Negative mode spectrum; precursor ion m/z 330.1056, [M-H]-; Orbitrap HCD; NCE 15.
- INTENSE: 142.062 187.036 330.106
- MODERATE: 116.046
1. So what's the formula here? C12H21N5O2S2
2. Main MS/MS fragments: 187.036 C7H11N2S2-, 142.062 C5H8N3O2-, 116.046 C3H6N3O2-
3. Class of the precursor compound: Organoheterocyclic compounds > Azoles > Thiazoles
4. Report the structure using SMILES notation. c1(CSCCNC(=C[N+](=O)[O-])NC)csc(CN(C)C)n1
5. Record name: Axid Ar
